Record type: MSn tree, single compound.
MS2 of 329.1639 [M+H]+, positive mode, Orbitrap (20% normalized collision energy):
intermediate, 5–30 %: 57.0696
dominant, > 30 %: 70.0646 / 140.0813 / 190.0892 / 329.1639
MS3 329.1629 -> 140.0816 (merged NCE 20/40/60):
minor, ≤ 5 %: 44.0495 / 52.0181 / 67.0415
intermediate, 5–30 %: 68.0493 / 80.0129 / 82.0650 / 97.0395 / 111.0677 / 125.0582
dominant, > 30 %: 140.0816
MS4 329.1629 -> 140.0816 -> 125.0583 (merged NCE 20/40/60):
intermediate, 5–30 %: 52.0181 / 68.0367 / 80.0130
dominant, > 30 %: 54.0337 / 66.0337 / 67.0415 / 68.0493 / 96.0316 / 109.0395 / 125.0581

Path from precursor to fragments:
C14H25N4O3S+ -(C8H15NO2S)-> C6H10N3O+ -(CH3)-> C5H7N3O+
Q: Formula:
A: C14H24N4O3S
Q: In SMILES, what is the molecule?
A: CCCCS(=O)(=O)N1CCC(Oc2ccc(N(C)C)nn2)C1
